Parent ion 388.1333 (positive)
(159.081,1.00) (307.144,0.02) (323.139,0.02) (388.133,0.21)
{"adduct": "[M+H]+", "candidate_formulas": "C19H21N3O4S (+1.9 ppm), C20H14FN7O (+4.2 ppm), C20H22NO5P (+6.4 ppm), C14H25ClF2N3O3P (-7.7 ppm); 125 CHNOPSFCl formulas within 10 ppm", "formula": "C19H21N3O4S", "smiles": "Cc1ccc2c(c1)OC1(C)CC2NC(=O)N1Cc1ccc(S(N)(=O)=O)cc1", "instrument": "Bruker timsTOF Pro 2", "collision_energy": "20 eV", "ccs": "192.6"}
